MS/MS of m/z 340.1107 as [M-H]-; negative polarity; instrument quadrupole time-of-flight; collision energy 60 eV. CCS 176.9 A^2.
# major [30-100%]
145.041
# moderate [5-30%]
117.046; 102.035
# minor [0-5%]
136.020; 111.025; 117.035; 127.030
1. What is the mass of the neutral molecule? 341.1176
2. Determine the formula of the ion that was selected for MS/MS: C18H15FN3O3-
3. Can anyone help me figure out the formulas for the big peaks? 136.020 C7H3FNO-; 127.030 C8H3N2-; 117.046 C7H5N2-; 111.025 C6H4FO-; 102.035 C7H4N-
4. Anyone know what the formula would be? C18H16FN3O3
5. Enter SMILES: CC(Cn1ncc2ccccc2c1=O)NC(=O)c1ccc(F)cc1O
